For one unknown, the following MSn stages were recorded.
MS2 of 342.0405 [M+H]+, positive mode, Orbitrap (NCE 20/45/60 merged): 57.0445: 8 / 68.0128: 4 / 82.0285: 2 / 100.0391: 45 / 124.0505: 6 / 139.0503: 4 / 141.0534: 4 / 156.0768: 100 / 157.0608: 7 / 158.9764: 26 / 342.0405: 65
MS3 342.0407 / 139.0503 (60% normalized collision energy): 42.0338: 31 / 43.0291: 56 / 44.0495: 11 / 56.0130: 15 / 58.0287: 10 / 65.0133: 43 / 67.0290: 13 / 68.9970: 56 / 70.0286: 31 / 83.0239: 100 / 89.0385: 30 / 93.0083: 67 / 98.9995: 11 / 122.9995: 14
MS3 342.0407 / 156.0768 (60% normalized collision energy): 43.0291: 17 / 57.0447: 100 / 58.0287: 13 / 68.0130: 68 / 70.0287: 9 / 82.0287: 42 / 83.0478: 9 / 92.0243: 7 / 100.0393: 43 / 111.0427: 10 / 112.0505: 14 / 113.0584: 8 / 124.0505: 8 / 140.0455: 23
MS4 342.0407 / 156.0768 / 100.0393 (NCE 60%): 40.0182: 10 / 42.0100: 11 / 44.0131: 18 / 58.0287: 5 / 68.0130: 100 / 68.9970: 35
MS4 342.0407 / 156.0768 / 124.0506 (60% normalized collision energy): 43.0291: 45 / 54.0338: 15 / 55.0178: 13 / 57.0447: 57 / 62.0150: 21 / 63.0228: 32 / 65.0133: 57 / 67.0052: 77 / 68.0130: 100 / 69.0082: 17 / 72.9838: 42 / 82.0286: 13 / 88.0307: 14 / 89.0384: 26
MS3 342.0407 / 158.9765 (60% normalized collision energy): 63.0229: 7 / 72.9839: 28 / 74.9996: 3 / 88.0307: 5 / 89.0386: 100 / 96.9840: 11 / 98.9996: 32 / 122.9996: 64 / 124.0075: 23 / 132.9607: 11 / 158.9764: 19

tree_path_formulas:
C14H14Cl2N3O3+, minus C8H7Cl2NO gives C6H7N2O2+
C14H14Cl2N3O3+, minus C8H4Cl2O gives C6H10N3O2+, minus C2H4N2 gives C4H6NO2+
C14H14Cl2N3O3+, minus C8H4Cl2O gives C6H10N3O2+, minus CH4O gives C5H6N3O+
C14H14Cl2N3O3+, minus C7H9N3O3 gives C7H5Cl2+
FORMULA	C14H13Cl2N3O3
SMILES	COc1cc(OC)nc(NC(=O)Cc2c(Cl)cccc2Cl)n1
